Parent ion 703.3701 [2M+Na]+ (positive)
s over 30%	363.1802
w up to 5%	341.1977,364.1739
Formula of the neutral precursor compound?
C19H24N4O2
Product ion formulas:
363.1802 C19H24N4NaO2+
MS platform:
Bruker timsTOF Pro 2
CE:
40 eV
Collision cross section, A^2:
259.1
